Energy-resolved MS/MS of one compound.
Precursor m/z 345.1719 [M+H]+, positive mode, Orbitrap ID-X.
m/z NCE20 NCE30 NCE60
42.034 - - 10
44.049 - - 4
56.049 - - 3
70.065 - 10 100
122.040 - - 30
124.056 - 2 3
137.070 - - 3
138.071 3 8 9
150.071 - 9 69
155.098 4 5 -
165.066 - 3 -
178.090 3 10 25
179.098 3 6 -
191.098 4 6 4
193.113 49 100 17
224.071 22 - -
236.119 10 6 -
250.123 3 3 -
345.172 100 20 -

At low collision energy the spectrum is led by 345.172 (C18H22FN4O2+); at high energy, 70.065 (C4H8N+) takes over.
What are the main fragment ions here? 236.119 C12H15FN3O+, 193.113 C11H14FN2+, 178.090 C10H11FN2+, 150.071 C9H9FN+, 122.040 C7H5FN+, 70.065 C4H8N+
Deduce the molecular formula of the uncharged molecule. C18H21FN4O2
2D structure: CC(=NNC(=O)CN1CCN(c2ccc(F)cc2)CC1)c1ccco1
